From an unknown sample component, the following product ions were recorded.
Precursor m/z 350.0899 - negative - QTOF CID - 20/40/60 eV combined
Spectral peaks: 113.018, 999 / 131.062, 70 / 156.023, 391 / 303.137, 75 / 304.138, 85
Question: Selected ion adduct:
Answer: [M-H]-
Question: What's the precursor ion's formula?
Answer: C15H14F2N5OS-
Question: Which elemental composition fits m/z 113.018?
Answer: C4H5N2S-
Question: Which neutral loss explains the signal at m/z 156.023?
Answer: C10H8F2N2
Question: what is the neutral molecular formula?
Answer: C15H15F2N5OS
Question: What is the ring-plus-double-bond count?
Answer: 10
Question: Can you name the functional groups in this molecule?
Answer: urea; benzene ring; imidazole; thiazole
Question: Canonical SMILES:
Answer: Cc1csc(NC(=O)NCCc2nc3ccccc3n2C(F)F)n1
